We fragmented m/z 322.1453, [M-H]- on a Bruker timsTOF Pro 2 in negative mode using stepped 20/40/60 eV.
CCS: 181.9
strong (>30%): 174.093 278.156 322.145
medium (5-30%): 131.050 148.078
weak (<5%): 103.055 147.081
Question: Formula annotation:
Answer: C20H21NO3
Question: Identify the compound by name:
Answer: 2-{2-[(3-phenylcyclobutyl)carbamoyl]ethyl}benzoic acid
Question: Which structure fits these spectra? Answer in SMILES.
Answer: O=C(CCc1ccccc1C(=O)O)NC1CC(c2ccccc2)C1
